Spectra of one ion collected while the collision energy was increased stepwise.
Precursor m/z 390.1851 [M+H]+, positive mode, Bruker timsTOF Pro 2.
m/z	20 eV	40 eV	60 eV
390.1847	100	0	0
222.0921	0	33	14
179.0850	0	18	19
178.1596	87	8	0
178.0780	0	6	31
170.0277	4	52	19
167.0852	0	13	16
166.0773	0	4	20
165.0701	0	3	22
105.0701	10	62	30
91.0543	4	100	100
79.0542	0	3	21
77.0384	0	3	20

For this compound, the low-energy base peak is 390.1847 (C20H28N3O3S+) and the high-energy base peak is 91.0543 (C7H7+).
FRAGMENTS: 178.1596 C12H20N+; 170.0277 C7H8NO2S+; 105.0701 C8H9+; 91.0543 C7H7+; 79.0542 C6H7+; 77.0384 C6H5+
FORMULA: C20H27N3O3S
SMILES: c1cccc(CC(CNC(=O)NCc2cccc(S(N)(=O)=O)c2)C(C)C)c1
NAME: 1-(2-benzyl-3-methylbutyl)-3-[(3-sulfamoylphenyl)methyl]urea
